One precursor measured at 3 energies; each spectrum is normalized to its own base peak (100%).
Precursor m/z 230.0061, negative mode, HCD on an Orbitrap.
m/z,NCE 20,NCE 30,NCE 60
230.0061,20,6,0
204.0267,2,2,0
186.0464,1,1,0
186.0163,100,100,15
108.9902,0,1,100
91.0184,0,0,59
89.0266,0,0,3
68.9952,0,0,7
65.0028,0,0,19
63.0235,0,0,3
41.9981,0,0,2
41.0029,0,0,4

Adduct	[M-H]-
Formula	C9H4F3NO3
Smiles	C(F)(F)(F)c1nc2ccc(C(=O)O)cc2o1
